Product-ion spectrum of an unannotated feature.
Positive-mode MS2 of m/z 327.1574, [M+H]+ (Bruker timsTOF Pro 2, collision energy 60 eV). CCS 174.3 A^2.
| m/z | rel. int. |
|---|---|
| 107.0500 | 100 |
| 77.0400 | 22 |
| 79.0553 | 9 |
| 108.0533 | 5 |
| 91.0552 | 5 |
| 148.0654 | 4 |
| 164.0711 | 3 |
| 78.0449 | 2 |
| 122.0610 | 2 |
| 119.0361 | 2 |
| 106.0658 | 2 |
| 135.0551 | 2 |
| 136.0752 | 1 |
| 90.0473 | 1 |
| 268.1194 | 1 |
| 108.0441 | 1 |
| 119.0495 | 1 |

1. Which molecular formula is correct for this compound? C16H18N6O2
2. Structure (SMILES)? CCn1cnc2c(NCc3cccc(OCC(N)=O)c3)ncnc21
